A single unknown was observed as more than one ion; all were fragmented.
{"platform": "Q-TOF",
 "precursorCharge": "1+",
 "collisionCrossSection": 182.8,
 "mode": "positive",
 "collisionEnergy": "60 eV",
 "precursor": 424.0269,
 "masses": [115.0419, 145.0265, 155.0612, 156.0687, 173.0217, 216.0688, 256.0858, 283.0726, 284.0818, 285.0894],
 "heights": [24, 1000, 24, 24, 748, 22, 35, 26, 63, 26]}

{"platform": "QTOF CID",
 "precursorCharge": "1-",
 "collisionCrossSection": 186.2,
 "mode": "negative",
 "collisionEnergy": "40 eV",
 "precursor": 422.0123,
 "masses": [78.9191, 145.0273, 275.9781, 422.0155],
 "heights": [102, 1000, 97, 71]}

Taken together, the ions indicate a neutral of 423.0196 from 424.0269 as [M+H]+; 423.0196 from 422.0123 as [M-H]-.
{"formula": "C18H13BrF3N3O", "fragments": "from the [M+H]+ precursor, 256.0858 C17H10N3+; 173.0217 C8H4F3O+; 145.0265 C7H4F3+", "name": "N-[1-(3-bromophenyl)-3-methyl-1H-pyrazol-5-yl]-2-(trifluoromethyl)benzamide", "smiles": "Cc1cc(NC(=O)c2ccccc2C(F)(F)F)n(-c2cccc(Br)c2)n1"}
